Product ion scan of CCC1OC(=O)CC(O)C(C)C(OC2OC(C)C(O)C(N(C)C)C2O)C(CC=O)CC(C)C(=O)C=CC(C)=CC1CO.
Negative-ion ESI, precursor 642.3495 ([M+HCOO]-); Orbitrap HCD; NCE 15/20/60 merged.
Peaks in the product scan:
abundant, above 30% of base peak: [566.3330; 297.1850; 287.1645; 269.1537; 125.0601; 116.0710; 59.0132]
less abundant, 5-30%: [538.3019; 375.2171; 315.1957; 177.1278; 44.9977]
